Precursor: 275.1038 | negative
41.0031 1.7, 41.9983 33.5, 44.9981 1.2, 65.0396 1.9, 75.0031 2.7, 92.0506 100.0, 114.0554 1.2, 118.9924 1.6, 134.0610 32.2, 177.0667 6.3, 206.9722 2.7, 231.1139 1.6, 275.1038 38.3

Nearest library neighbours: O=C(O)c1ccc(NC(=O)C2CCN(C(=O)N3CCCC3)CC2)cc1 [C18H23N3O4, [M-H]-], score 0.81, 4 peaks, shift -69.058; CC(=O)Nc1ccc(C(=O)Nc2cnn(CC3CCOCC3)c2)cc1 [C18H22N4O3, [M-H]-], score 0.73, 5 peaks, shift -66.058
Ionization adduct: [M-H]-
Elemental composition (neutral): C14H16N2O4
PRECURSOR_FORMULA: C14H15N2O4-
Determine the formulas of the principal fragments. 134.0610 C8H8NO-; 92.0506 C6H6N-; 41.9983 CNO-
Diagnostic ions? 41.9983 = cyanate
Calculate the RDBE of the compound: 8
Resolved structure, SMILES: CC(=O)Nc1ccc(C(=O)NCC2(C(=O)O)CC2)cc1
Instrument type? Orbitrap ID-X, MSn scans merged into one pseudo-MS2
Collision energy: stepped or merged NCE 20/40/45/60
